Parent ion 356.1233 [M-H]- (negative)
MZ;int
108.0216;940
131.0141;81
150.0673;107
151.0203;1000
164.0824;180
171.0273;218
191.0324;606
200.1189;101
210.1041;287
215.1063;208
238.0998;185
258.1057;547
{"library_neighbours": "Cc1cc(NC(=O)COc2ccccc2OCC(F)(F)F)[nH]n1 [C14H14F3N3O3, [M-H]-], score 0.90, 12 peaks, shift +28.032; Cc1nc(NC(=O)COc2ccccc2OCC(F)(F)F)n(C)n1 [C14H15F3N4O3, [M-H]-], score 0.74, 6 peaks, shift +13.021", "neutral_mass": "357.1300", "candidate_formulas": "C11H24FN5O3S2 (+0.3 ppm), C16H18F3N3O3 (+1.5 ppm), C13H28ClN3O2S2 (-1.6 ppm), C14H20F5N3S (+2.1 ppm); 78 CHNOPSFCl formulas within 10 ppm", "formula": "C16H18F3N3O3", "fragments": "210.1041 C13H12N3-; 191.0324 C8H6F3O2-; 151.0203 C8H4FO2-", "groups": "amide; benzene ring; pyrazole; trifluoromethyl", "smiles": "c1ccc(OCC(=O)Nc2cc(C(C)C)n[nH]2)c(OCC(F)(F)F)c1", "instrument": "Bruker timsTOF Pro 2", "collision_energy": "40 eV", "ccs": "181.9"}
